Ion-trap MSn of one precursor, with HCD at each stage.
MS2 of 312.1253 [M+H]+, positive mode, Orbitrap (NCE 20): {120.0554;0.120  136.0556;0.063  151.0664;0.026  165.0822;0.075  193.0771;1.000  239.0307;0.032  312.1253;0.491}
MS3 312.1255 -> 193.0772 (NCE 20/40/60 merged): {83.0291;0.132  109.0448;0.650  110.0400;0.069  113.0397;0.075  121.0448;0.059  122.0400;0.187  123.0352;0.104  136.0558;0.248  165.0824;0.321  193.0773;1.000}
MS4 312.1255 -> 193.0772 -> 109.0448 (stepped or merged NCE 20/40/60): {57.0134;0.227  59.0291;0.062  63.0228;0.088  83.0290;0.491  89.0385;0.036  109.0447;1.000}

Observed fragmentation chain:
C16H15FN5O+ -(C6H5N3)-> C10H10FN2O+
Molecular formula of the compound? C16H14FN5O. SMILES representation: CC(=NNC(=O)Cn1nc2ccccc2n1)c1ccc(F)cc1.
